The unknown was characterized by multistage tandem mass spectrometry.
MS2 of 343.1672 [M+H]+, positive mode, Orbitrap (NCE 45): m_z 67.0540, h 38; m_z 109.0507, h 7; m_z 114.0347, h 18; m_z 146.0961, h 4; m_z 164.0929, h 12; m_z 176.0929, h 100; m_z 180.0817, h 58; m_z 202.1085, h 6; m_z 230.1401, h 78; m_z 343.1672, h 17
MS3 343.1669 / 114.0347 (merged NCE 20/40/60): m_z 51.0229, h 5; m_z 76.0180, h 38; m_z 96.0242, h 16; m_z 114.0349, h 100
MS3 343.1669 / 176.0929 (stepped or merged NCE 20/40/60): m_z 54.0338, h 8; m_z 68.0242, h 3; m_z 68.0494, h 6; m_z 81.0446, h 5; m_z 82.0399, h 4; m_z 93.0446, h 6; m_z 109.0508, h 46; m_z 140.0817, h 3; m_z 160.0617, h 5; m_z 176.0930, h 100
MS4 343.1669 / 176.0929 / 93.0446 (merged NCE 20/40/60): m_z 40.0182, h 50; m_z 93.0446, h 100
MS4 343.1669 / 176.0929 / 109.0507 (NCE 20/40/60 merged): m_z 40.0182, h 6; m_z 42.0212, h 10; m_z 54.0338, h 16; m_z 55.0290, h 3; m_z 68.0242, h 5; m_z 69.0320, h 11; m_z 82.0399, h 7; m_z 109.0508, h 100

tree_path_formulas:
C17H20FN6O+, minus C12H15N5 gives C5H5FNO+
C17H20FN6O+, minus C9H10FNO gives C8H10N5+
Determine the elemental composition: C17H19FN6O. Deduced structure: Cc1nc2ncnn2c(N2CCC(COc3ccc(F)cn3)C2)c1C.
